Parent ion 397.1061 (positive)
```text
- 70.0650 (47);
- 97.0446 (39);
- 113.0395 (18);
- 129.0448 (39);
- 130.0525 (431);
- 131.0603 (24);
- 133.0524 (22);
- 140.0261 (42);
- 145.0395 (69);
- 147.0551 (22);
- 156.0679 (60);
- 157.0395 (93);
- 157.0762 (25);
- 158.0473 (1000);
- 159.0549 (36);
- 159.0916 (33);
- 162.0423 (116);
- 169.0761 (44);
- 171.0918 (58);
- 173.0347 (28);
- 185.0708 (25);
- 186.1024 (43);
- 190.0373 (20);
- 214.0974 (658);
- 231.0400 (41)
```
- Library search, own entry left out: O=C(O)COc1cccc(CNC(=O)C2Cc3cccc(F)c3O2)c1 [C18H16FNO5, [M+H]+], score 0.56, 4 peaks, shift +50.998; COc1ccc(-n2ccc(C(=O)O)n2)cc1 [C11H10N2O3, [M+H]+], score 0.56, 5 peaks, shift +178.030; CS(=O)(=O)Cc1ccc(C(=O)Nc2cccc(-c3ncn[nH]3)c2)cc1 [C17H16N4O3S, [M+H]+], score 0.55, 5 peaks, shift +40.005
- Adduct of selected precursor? [M+H]+
- Which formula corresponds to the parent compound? C20H17ClN4O3
- Which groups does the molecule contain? amide; benzene ring; aryl chloride
- Structure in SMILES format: C(=O)(Cn1c(=O)cnc2cc(C(=O)NC3CC3)ccc21)Nc1ccc(Cl)cc1
- MS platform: Orbitrap ID-X
- Energy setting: 60% (normalized)
